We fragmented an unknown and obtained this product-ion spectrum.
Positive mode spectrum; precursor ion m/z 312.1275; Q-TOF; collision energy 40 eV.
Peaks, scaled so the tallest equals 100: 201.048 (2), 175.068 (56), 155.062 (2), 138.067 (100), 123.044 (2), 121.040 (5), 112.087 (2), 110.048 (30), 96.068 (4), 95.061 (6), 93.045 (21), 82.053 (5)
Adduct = [M+H]+
Neutral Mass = 311.1194
Precursor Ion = C13H16F2N5O2+
Fragments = 175.068 C7H9F2N2O+; 121.040 C6H5N2O+; 95.061 C5H7N2+; 93.045 C5H5N2+; 82.053 C4H6N2+
Formula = C13H15F2N5O2
Rdbe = 8
Groups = urea, pyridine, pyrazole
Smiles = Cc1n[nH]c(C)c1NC(=O)Nc1cccc(OCC(F)F)n1
